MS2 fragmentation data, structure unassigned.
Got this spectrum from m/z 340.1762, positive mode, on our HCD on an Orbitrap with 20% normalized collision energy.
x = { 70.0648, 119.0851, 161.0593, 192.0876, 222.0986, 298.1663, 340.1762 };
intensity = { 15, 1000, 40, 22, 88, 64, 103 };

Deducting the [M+H]+ adduct from the precursor gives 340.1762 - 1.0073 = 339.1689 Da.
A 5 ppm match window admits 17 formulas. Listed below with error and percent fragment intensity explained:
C18H29NOS2 -0.4 ppm, 97%
C18H21N5O2 -1.8 ppm, 100%
C9H23FN9O2P -2.1 ppm, 98%
Candidate C18H21N5O2 preferred (-1.8 ppm, RDBE 11); candidates such as C9H23FN9O2P achieve the same coverage only with more heteroatom kinds.
Diagnostic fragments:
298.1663 C16H20N5O+, loss of ketene (C2H2O)
222.0986 C9H12N5O2+, loss of C9H10
119.0851 C9H11+, loss of C9H11N5O2
The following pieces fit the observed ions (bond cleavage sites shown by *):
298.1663 *N(Cc1ccc(CC)cc1)c1nc2nc(C)c(C)c(=O)n2[nH]1
222.0986 *N(C(C)=O)c1nc2nc(C)c(C)c(=O)n2[nH]1
119.0851 *Cc1ccc(CC)cc1
On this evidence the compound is N-{5,6-DIMETHYL-7-OXO-4H,7H-[1,2,4]TRIAZOLO[1,5-A]PYRIMIDIN-2-YL}-N-[(4-ETHYLPHENYL)METHYL]ACETAMIDE (C18H21N5O2), SMILES c1cc(CN(C(C)=O)c2nc3nc(C)c(C)c(=O)n3[nH]2)ccc1CC.
